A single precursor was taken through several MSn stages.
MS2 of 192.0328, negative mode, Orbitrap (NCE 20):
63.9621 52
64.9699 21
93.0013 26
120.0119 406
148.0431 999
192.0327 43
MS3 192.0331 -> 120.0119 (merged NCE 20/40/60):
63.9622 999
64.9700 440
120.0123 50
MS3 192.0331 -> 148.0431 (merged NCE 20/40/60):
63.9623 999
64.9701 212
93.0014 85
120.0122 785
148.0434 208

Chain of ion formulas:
C6H10NO4S- -(C3H4O2)-> C3H6NO2S-
C6H10NO4S- -(CO2)-> C5H10NO2S-
Question: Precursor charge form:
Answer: [M-H]-
Question: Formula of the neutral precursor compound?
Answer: C6H11NO4S
Question: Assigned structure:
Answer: CCS(=O)(=O)N1CC(C(=O)O)C1
